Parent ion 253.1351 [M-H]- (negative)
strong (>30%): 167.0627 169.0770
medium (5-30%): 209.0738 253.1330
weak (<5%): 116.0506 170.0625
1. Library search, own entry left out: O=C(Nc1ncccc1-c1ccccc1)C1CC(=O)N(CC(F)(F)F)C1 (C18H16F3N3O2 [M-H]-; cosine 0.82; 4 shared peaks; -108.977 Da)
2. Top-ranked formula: C16H18N2O
3. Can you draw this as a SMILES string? CCCCC(=O)Nc1ccncc1-c1ccccc1
4. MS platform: Bruker timsTOF Pro 2
5. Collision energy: 40 eV
6. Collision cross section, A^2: 161.8
